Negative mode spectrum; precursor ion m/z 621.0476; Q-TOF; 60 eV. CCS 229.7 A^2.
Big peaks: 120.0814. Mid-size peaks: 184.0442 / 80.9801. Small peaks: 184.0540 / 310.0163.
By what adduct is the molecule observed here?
[2M-H]-
Exact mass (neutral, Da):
311.0286
Which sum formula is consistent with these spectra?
C13H13NO4S2
Proposed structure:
Cc1cccc(NS(=O)(=O)c2cc(C(=O)O)cs2)c1C
